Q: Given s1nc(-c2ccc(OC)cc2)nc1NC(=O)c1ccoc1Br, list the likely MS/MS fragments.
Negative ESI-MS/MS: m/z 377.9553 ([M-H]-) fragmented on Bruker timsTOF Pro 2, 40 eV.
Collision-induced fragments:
Intense (above 30% of base peak) | 212.9297, 78.9182 [Br-], 89.0141
Moderate (5-30%) | 254.0385 [C13H8N3OS-]
Faint (below 5%) | 133.0038, 239.0161, 362.9368, 230.0366, 118.0291
